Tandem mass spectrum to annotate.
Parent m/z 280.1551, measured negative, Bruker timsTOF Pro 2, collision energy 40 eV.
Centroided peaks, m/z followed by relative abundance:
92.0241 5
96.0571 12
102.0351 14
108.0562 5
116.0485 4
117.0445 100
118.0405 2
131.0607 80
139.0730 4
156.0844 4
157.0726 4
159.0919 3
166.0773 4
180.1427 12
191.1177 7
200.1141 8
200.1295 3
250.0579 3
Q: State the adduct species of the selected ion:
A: [M-H]-
Q: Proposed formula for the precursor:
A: C16H18N5-
Q: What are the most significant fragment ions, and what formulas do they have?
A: 131.0607 C8H7N2-, 117.0445 C7H5N2-, 116.0485 C8H6N-, 108.0562 C5H6N3-, 102.0351 C7H4N-, 96.0571 C4H6N3-
Q: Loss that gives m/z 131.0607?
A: C8H11N3
Q: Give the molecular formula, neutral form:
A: C16H19N5
Q: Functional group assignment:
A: secondary amine, aniline nitrogen, nitrile, benzene ring, piperidine, pyrazole
Q: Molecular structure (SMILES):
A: c1cccc(N2CCCC(NCc3cc[nH]n3)C2)c1C#N
